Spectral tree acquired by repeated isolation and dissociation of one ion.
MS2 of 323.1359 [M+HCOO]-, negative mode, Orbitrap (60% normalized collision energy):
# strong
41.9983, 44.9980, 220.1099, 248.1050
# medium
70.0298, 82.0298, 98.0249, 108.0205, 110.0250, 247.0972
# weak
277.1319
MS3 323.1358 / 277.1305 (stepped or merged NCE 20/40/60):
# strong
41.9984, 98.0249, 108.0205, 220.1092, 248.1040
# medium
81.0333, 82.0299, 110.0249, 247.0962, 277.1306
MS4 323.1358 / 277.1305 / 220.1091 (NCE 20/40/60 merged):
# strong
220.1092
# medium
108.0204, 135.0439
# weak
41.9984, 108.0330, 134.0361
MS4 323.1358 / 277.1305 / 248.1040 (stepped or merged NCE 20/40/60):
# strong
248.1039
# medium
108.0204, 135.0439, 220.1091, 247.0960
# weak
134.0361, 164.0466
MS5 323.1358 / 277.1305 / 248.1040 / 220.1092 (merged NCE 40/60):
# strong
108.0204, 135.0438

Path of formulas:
C14H19N4O5-, minus CH2O2 gives C13H17N4O3-, minus C2H3NO gives C11H14N3O2-
C14H19N4O5-, minus CH2O2 gives C13H17N4O3-, minus CH3N gives C12H14N3O3-, minus CO gives C11H14N3O2-
{"formula": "C13H18N4O3", "smiles": "O=C1CC(C(=O)Nc2cnn(CC3CCCO3)c2)CN1"}
